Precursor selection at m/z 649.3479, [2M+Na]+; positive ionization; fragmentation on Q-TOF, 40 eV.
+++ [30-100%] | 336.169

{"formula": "C18H23N3O2", "fragments": "336.169 C18H23N3NaO2+"}
